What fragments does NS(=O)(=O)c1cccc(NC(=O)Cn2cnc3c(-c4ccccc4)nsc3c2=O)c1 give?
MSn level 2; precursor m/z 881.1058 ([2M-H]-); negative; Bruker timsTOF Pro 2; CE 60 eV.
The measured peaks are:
# s (30-100%)
197.003
# m (5-30%)
228.024 242.040
# w (0-5%)
199.000
Ion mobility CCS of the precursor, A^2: 273.3
